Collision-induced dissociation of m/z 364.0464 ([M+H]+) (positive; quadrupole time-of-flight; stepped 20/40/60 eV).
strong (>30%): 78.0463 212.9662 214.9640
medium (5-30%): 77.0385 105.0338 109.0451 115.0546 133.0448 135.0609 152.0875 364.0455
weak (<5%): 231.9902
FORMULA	C16H15BrFN3O
SMILES	Fc1cccc(C2CC2NC(=O)c2[nH]nc(C3CC3)c2Br)c1
